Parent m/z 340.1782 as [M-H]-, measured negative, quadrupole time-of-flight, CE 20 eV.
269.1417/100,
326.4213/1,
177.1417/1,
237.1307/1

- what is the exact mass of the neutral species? 341.1852
- Possible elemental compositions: C18H23N5O2 (+0.9 ppm), C11H28N5O5P (+7.8 ppm), C15H27N5O2S (-9.0 ppm), C15H33ClNO3P (-9.3 ppm); 32 CHNOPSFCl formulas within 10 ppm
- Which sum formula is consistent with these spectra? C18H23N5O2
- Formula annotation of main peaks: 269.1417 C15H17N4O-
- How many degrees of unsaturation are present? 10
- Please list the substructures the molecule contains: amide; urea; benzene ring; piperidine; pyrazole
- Annotation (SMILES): CCNC(=O)N1CCCC(c2n[nH]cc2NC(=O)c2ccccc2)C1
